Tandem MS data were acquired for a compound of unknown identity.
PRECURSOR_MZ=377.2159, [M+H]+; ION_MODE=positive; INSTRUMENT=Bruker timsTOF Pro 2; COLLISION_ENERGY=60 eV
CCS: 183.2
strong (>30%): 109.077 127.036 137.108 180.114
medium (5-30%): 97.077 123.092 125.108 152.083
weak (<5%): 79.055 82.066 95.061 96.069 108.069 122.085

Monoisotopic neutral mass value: 376.2075
Formula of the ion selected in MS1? C20H27F2N4O+
Peak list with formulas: 180.114 C9H14N3O+; 137.108 C8H13N2+; 127.036 C7H5F2+
Deduce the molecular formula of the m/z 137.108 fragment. C8H13N2+
Give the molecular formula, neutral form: C20H26F2N4O
Index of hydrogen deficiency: 9
Annotated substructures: urea, benzene ring, pyrazole, aryl fluoride
Name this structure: 1-[1-(2,4-difluorophenyl)cyclopentyl]-3-[(1-ethyl-3,5-dimethyl-1H-pyrazol-4-yl)methyl]urea
Suggested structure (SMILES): CCn1nc(C)c(CNC(=O)NC2(c3ccc(F)cc3F)CCCC2)c1C
